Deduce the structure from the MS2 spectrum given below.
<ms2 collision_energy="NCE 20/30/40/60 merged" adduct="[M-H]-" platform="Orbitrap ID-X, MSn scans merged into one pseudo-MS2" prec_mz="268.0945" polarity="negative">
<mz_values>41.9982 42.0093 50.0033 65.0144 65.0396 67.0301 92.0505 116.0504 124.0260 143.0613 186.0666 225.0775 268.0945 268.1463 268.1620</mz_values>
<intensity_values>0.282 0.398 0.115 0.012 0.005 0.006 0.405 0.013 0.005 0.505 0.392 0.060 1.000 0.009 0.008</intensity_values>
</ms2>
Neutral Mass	269.1025
Precursor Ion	C12H10N7O-
Fragments	186.0666 C10H8N3O-, 143.0613 C9H7N2-, 50.0033 C3N-, 41.9982 CNO-
Diagnostic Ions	41.9982 = cyanate
Formula	C12H11N7O
Rdbe	11
Groups	amide; benzene ring; pyrazole
Smiles	O=C(NCc1nn[nH]n1)c1ccn(-c2ccccc2)n1
